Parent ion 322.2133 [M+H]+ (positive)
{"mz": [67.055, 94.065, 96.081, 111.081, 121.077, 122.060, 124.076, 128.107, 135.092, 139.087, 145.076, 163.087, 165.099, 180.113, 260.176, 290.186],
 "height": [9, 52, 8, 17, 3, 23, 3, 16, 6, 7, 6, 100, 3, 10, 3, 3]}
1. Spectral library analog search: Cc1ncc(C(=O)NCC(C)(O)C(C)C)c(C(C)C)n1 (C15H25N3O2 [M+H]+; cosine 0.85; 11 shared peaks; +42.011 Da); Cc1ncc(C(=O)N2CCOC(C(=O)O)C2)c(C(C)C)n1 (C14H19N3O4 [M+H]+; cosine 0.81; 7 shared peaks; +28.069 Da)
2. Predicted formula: C17H27N3O3
3. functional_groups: amide, methoxy, pyrimidine
4. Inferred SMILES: O(C)C1(C(C)NC(=O)c2cnc(C)nc2C(C)C)CCOCC1
5. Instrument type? Bruker timsTOF Pro 2
6. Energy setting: 40 eV
7. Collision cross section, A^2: 184.1
